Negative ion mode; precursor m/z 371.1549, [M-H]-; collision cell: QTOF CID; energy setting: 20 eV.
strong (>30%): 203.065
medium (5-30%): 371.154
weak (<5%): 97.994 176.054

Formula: C19H24N4O2S
Fragments: 203.065 C11H11N2S-; 97.994 C3H2N2S-
Groups: amide, tertiary amine, benzene ring, pyrrolidine, thiazole
Smiles: CNC(=O)C1CCCN1CC(=O)Nc1ncc(Cc2cccc(C)c2)s1
